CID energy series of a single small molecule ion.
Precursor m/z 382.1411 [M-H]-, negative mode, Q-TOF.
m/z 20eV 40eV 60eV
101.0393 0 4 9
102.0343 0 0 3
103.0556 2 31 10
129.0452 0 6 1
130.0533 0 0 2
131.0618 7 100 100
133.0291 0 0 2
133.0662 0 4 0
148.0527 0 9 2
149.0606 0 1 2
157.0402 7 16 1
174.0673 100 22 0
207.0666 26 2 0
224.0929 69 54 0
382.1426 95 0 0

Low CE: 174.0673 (C9H8N3O-) most intense. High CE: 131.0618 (C8H7N2-) most intense.
What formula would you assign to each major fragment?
224.0929 C11H14NO4-; 207.0666 C11H11O4-; 174.0673 C9H8N3O-; 157.0402 C9H5N2O-; 131.0618 C8H7N2-; 103.0556 C8H7-
Formula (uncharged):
C20H21N3O5
Proposed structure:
COc1ccc(C(CC(=O)O)NC(=O)Cc2n[nH]c3ccccc23)cc1OC
